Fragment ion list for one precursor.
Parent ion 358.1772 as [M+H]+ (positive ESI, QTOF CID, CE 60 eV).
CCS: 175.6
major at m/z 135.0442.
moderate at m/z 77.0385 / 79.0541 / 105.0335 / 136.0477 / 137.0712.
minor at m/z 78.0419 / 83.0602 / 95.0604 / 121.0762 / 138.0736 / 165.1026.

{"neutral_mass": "357.1689", "precursor_ion": "C19H24N3O4+", "fragments": "137.0712 C7H9N2O+, 135.0442 C8H7O2+, 105.0335 C7H5O+, 79.0541 C6H7+, 77.0385 C6H5+", "diagnostic_ions": "135.0442 = methylenedioxybenzyl or methoxybenzoyl, 77.0385 = phenyl", "formula": "C19H23N3O4", "rdbe": "10", "groups": "amide; benzene ring; pyrazole", "smiles": "CN(Cc1ccc2c(c1)OCO2)C(=O)C1CCCOC1c1ccnn1C"}
